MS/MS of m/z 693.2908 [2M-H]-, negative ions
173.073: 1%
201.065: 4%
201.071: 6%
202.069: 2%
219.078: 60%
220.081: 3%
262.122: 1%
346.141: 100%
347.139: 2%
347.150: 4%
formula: C17H21N3O5
smiles: O=C(O)CC1CN(C(=O)C2CC(=O)N(Cc3ccccn3)C2)CCO1
instrument: Bruker timsTOF Pro 2
collision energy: stepped 20/40/60 eV
ccs: 251.3
